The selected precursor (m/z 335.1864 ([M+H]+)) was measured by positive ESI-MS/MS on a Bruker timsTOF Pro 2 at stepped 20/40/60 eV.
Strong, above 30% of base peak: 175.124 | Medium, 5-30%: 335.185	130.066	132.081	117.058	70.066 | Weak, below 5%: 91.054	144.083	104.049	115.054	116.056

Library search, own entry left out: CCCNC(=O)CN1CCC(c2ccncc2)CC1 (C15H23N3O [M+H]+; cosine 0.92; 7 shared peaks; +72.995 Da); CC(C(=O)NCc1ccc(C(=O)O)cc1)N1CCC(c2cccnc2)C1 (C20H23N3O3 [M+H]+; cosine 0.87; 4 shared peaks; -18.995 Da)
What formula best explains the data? C20H22N4O
Looking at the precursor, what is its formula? C20H23N4O+
Interpreted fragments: 175.124 C11H15N2+; 132.081 C9H10N+; 130.066 C9H8N+; 117.058 C8H7N+; 70.066 C4H8N+
Predicted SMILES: n1c(CN2CCC(c3ccncc3)CC2)n(C)c(=O)c2ccccc12
